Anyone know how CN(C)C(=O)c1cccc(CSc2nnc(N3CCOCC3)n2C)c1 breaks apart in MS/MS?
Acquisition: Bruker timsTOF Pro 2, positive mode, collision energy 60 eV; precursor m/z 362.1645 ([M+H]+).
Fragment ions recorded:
{65.0387, 5};{89.0383, 2} C7H5+;{90.0465, 6} C7H6+;{91.0545, 100} C7H7+;{118.0416, 3} C6H4N3+;{119.0495, 58} C8H7O+;{121.0111, 5} C7H5S+;{142.0412, 3};{143.0452, 4};{149.0060, 4} C8H5OS+
Ion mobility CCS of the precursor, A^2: 178.8
